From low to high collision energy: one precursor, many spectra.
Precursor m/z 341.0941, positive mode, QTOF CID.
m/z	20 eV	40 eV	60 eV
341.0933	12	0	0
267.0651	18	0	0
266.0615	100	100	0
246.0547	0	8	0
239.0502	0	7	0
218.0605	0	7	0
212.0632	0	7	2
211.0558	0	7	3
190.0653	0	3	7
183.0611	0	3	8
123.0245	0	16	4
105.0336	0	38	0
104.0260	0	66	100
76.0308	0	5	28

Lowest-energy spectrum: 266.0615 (C16H9FNO2+) on top. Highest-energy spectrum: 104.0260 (C7H4O+) on top.
{"adduct": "[M+H]+", "fragments": "266.0615 C16H9FNO2+, 105.0336 C7H5O+, 104.0260 C7H4O+, 76.0308 C6H4+", "formula": "C18H13FN2O4", "smiles": "c1(C(=O)OCC(N)=O)ccccc1-c1ncc(-c2ccccc2F)o1"}
